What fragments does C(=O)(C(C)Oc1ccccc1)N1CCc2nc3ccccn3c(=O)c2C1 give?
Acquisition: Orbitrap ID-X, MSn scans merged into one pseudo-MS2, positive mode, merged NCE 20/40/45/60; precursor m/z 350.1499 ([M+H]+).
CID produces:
strong (>30%): 350.1493 200.0818 173.0710 96.0443
medium (5-30%): 185.0709 184.0631 172.0870 157.0759 156.0681 155.0603 145.0760 131.0603 78.0337
weak (<5%): 257.1157 119.0603 106.0287
